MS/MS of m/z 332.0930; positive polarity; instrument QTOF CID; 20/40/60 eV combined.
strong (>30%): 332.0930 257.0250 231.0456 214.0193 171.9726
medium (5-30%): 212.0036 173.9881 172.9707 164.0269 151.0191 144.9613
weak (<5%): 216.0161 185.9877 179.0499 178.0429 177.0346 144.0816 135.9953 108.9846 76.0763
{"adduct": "[M+H]+", "formula": "C14H19Cl2N3O2", "smiles": "c1(Cl)cc(Cl)ccc1N1CCC(NC(=O)NCC(C)O)C1"}
